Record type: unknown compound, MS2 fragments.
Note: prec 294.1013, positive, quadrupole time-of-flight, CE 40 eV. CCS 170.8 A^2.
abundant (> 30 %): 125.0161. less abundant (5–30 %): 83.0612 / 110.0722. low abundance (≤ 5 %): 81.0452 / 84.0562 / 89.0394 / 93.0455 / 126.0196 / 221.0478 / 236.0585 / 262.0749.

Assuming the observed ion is [M+H]+, M is 294.1013 - 1.0073 = 293.0940 Da.
Formula: C14H16ClN3O2, +3.1 ppm, RDBE 8 (one of 37 candidates at 10 ppm).
What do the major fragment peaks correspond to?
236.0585 C11H11ClN3O+, loss of C3H6O
125.0161 C7H6Cl+, loss of C7H11N3O2; chlorobenzyl
110.0722 C5H8N3+, loss of C9H9ClO2
83.0612 C4H7N2+, loss of C10H10ClNO2
Correct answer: COCCn1cc(NC(=O)Cc2ccccc2Cl)cn1 with formula C14H16ClN3O2
